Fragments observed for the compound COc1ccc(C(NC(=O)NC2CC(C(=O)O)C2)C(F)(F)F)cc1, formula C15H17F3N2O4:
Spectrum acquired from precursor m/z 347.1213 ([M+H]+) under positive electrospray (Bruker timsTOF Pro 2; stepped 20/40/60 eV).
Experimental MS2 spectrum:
(189.0527,100) <C9H8F3O+>|(139.0557,46)|(98.0607,34) <C5H8NO+>|(98.0220,12) <C2H3F3N+>|(116.0714,8) <C5H10NO2+>|(347.1218,5) <C15H18F3N2O4+>|(239.0637,5) <C8H10F3N2O3+>|(109.0654,4)|(329.1123,2) <C15H16F3N2O3+>
